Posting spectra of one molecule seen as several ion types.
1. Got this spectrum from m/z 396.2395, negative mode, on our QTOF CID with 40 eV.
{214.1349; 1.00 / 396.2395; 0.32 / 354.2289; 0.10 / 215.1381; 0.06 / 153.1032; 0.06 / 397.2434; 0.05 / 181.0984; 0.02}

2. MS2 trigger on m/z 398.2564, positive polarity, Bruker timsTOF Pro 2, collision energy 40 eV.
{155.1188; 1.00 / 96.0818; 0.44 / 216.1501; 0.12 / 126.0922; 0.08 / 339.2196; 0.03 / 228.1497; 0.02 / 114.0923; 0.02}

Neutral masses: 397.2468 from 396.2395 as [M-H]-, 397.2491 from 398.2564 as [M+H]+.
{"formula": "C22H31N5O2", "fragments": "from the [M-H]- precursor, 354.2289 C20H28N5O-, 214.1349 C13H16N3-, 153.1032 C8H13N2O-", "smiles": "CC(=O)NC1CCCN(CC(=O)Nc2cc(C(C)(C)C)nn2-c2ccccc2)C1", "name": "N-(3-tert-butyl-1-phenyl-1H-pyrazol-5-yl)-2-(3-acetamidopiperidin-1-yl)acetamide"}
